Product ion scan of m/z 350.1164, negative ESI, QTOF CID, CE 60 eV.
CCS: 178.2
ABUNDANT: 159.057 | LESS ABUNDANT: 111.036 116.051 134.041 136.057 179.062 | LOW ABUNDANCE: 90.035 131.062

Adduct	[M-H]-
Formula	C16H18FN3O5
Fragments	179.062 C9H8FN2O-; 159.057 C9H7N2O-; 116.051 C8H6N-
Name	2-{4-[2-fluoro-5-(2-oxoimidazolidin-1-yl)benzoyl]morpholin-3-yl}acetic acid
Smiles	O=C(O)CC1COCCN1C(=O)c1cc(N2CCNC2=O)ccc1F
